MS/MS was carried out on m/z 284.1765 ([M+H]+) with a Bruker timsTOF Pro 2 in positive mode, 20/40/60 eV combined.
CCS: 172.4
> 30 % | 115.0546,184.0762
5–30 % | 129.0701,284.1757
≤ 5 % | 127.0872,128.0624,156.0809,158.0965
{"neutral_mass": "283.1685", "fragments": "184.0762 C12H10NO+, 156.0809 C11H10N+, 127.0872 C6H11N2O+", "formula": "C17H21N3O", "groups": "amide, primary amine, benzene ring, piperidine", "smiles": "Cn1c(C(=O)N2CCCC(N)C2)ccc1-c1ccccc1", "name": "1-(1-methyl-5-phenyl-1H-pyrrole-2-carbonyl)piperidin-3-amine"}
